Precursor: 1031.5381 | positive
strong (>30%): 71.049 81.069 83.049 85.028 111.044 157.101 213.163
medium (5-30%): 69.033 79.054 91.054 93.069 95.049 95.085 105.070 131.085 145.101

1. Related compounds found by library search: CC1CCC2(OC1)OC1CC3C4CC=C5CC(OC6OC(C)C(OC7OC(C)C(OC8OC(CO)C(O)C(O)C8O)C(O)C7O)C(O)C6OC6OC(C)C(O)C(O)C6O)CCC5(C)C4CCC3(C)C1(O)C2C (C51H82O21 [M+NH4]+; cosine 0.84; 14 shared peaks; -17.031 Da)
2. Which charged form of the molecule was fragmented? [M+H-H2O]+
3. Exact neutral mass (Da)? 1048.5454
4. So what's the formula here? C51H84O22
5. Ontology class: Steroids and steroid derivatives
6. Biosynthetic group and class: Terpenoids > Steroids
7. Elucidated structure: COC1(CCC(C)COC2OC(CO)C(O)C(O)C2O)OC2CC3C4CC=C5CC(OC6OC(CO)C(OC7OC(CO)C(O)C7O)C(OC7OC(C)C(O)C(O)C7O)C6O)CCC5(C)C4CCC3(C)C2C1C
8. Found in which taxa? Paris polyphylla
9. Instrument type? Orbitrap ID-X
10. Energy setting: NCE 60
